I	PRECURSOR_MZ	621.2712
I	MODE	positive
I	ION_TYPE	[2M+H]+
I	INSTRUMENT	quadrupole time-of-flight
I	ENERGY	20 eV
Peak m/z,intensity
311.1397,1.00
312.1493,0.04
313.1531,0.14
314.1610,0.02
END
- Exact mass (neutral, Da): 310.1317
- Molecular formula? C18H18N2O3
- Write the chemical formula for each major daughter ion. 311.1397 C18H19N2O3+
